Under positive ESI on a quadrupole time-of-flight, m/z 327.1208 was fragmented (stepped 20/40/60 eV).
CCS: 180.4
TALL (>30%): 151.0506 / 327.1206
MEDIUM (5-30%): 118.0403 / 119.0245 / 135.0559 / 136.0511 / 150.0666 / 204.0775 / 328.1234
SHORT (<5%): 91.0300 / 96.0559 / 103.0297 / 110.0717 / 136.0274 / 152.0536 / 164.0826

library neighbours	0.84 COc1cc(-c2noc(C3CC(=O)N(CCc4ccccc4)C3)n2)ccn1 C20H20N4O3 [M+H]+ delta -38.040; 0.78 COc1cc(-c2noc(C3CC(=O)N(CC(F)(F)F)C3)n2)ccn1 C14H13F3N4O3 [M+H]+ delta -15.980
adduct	[M+H]+
formula	C15H14N6O3
precursor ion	C15H15N6O3+
fragments	204.0775 C10H10N3O2+, 150.0666 C7H8N3O+, 136.0511 C6H6N3O+, 135.0559 C7H7N2O+, 119.0245 C6H3N2O+, 118.0403 C6H4N3+, 110.0717 C5H8N3+, 96.0559 C4H6N3+
smiles	COc1cc(-c2noc(C3CC(=O)N(c4cn[nH]c4)C3)n2)ccn1
